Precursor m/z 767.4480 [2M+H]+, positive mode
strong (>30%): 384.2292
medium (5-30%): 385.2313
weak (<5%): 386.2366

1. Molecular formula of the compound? C22H29N3O3
2. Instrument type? Bruker timsTOF Pro 2
3. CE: 20 eV
4. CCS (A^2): 288.4
